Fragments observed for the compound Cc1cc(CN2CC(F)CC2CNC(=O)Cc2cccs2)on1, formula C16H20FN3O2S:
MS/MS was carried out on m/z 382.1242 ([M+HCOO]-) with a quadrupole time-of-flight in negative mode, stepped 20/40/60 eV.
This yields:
Intense: 336.120 [C16H19FN3O2S-],316.112 [C16H18N3O2S-]
Moderate: 97.012,96.004
Faint: 275.089
CCS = 186.4
